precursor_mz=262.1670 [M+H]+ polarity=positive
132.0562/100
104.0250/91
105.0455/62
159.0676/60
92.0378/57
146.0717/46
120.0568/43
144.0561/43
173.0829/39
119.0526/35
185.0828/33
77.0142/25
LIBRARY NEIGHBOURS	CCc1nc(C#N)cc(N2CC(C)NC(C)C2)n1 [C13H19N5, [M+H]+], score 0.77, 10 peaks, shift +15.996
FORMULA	C13H19N5O
FRAGMENTS	159.0676 C8H7N4+, 146.0717 C8H8N3+, 132.0562 C7H6N3+, 105.0455 C6H5N2+, 104.0250 C5H2N3+
SMILES	CCc1nc(C#N)cc(N2CCN(C)CC2CO)n1
INSTRUMENT	Bruker timsTOF Pro 2
COLLISION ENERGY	60 eV
CCS	171.8
